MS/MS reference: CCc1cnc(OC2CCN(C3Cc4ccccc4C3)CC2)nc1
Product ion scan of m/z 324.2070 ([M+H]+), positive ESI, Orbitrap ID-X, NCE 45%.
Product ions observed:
# dominant, above 30% of base peak
84.080 [C5H10N+], 117.069 [C9H9+], 125.071 [C6H9N2O+], 200.143 [C14H18N+]
# intermediate, 5-30%
56.049 [C3H6N+], 146.096 [C10H12N+], 324.208 [C20H26N3O+]
# minor, below 5%
55.054 [C4H7+], 112.112 [C7H14N+], 115.054 [C9H7+], 167.085 [C13H11+], 198.128 [C14H16N+]
